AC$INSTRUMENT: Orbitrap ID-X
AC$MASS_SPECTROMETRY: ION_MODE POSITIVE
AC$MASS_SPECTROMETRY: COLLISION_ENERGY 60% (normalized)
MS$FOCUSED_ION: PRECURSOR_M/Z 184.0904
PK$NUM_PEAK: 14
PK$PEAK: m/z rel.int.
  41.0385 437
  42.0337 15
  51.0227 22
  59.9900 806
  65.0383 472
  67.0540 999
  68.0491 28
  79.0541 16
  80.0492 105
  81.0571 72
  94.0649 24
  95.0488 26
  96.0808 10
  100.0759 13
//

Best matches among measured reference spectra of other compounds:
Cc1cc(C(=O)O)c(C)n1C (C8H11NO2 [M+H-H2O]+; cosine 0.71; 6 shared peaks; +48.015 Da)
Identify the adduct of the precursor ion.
[M+H]+
Candidate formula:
C8H13N3S
Best-matching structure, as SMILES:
S=C1NCN(C(C)(C)C#C)CN1
